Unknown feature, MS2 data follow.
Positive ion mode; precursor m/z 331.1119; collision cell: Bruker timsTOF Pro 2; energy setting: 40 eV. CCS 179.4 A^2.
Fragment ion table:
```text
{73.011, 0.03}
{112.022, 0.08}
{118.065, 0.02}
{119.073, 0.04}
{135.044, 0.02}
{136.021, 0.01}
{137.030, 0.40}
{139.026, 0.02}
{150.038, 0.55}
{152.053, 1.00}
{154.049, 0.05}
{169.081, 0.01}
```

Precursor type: [M+H]+. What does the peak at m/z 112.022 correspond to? C5H6NS+. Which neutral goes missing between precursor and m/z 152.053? C9H9NO3. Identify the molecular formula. C17H18N2O3S. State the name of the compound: 4-({[cyclopropyl(5-methyl-1,3-thiazol-2-yl)methyl]carbamoyl}methyl)benzoic acid. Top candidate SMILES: Cc1cnc(C(NC(=O)Cc2ccc(C(=O)O)cc2)C2CC2)s1.
